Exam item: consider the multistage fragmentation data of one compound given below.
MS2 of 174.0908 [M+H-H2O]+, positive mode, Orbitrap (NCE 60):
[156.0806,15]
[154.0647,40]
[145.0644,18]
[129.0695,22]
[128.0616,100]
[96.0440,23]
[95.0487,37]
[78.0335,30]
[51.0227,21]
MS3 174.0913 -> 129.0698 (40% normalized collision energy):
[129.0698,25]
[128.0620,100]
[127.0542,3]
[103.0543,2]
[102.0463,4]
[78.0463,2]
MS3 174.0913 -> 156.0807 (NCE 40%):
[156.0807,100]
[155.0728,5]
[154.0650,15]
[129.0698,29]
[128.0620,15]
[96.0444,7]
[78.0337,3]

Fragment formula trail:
C11H12NO+ -(CH3NO)-> C10H9+
C11H12NO+ -(H2O)-> C11H10N+
Q: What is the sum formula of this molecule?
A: C11H13NO2
Q: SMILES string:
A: C1CCCN1c1ccccc1C(=O)O
